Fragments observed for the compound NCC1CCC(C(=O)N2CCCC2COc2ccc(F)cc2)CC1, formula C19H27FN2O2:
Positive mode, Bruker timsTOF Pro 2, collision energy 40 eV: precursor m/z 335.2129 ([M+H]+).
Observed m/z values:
strong (>30%): 84.082 95.086 196.114
medium (5-30%): 67.055 112.113 138.092 206.155 223.181
Collision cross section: 186.2
